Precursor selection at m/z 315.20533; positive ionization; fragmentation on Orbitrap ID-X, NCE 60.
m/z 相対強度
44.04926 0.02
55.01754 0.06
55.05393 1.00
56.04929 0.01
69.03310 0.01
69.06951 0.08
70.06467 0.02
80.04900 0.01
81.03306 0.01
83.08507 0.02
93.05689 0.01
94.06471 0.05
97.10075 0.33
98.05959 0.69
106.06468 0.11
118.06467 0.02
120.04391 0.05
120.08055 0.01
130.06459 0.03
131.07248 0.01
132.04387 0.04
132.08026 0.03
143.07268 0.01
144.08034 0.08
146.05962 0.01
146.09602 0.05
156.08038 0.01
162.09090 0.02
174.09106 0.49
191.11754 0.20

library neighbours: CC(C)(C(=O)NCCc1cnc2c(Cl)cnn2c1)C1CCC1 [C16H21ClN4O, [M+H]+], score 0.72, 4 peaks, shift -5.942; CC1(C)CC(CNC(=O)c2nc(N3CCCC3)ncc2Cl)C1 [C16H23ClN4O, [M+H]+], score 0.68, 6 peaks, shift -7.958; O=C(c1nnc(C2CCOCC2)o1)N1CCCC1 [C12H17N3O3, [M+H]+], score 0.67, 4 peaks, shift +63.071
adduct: [M+H]+
candidate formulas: C14H26F4N2O (-0.2 ppm), C12H23FN8O (+0.5 ppm), C14H27ClN6 (-1.7 ppm), C19H26N2O2 (-4.4 ppm); 10 CHNOPSFCl formulas within 5 ppm
formula: C19H26N2O2
fragments: 191.11754 C11H15N2O+, 174.09106 C11H12NO+, 144.08034 C10H10N+, 106.06468 C7H8N+, 98.05959 C5H8NO+, 97.10075 C7H13+, 69.06951 C5H9+, 55.05393 C4H7+
smiles: O=C(CC1CCCCC1)NCC1CC(=O)N(c2ccccc2)C1
